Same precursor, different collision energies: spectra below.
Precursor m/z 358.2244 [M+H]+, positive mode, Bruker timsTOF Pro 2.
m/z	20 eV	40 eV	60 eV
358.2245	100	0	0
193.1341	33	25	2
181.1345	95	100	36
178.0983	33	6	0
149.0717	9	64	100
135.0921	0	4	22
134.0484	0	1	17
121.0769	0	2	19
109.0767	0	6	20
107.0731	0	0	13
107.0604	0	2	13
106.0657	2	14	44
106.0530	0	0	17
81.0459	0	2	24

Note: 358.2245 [C19H28N5O2+] is the top peak at low CE, replaced by 149.0717 [C8H9N2O+] once the energy is high.
fragments	193.1341 C11H17N2O+, 181.1345 C10H17N2O+, 178.0983 C9H12N3O+, 149.0717 C8H9N2O+, 135.0921 C8H11N2+, 121.0769 C7H9N2+, 109.0767 C6H9N2+, 107.0731 C7H9N+
formula	C19H27N5O2
smiles	CCn1nccc1C1OCCCC1CNC(=O)NC(C)c1cccnc1
